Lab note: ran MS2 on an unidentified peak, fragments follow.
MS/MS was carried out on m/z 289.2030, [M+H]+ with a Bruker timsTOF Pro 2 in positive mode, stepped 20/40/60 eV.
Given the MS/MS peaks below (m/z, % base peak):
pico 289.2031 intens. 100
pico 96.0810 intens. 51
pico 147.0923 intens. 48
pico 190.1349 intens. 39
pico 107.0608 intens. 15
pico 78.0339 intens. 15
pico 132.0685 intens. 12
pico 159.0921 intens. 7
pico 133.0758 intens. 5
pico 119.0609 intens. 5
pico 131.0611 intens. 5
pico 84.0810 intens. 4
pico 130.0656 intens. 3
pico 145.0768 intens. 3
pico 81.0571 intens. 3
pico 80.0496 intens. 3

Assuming [M+H]+, what neutral mass results? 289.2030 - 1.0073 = 288.1957 Da.
At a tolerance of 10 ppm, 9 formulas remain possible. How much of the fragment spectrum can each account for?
C13H25FN4O2 -1.5 ppm, 28%
C16H24N4O +2.5 ppm, 98%
C14H29N2O2P -3.3 ppm, 28%
C9H21FN10 +7.8 ppm, 71%
With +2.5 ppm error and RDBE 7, C16H24N4O fits the fragments better than the alternatives.
Peak-by-peak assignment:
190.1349 C11H16N3+, loss of C5H9NO
159.0921 C10H11N2+, loss of C6H14N2O
147.0923 C9H11N2+, loss of C7H14N2O
133.0758 C8H9N2+, loss of C8H16N2O
132.0685 C8H8N2+, loss of C8H17N2O
119.0609 C7H7N2+, loss of C9H18N2O
107.0608 C6H7N2+, loss of C10H18N2O
96.0810 C6H10N+, loss of C10H15N3O
78.0339 C5H4N+, loss of C11H21N3O
Likely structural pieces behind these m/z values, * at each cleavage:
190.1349 *CN1CCC(CNc2ccccn2)C1
159.0921 *CCC(C*)CNc1ccccn1
119.0609 *C(*)CNc1ccccn1
107.0608 *CNc1ccccn1
Conclusion: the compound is CN(C(=O)CN1CCC(CNc2ccccn2)C1)C1CC1, formula C16H24N4O.
